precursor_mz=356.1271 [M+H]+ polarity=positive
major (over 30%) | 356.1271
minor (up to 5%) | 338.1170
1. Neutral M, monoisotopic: 355.1200
2. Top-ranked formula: C18H18ClN5O
3. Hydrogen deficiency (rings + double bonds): 12
4. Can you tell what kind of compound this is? Aniline and substituted anilines
5. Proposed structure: OCCCNc1cc(-c2ccnc(Nc3cccc(Cl)c3)n2)ccn1
6. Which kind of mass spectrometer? Orbitrap ID-X
7. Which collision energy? NCE 20
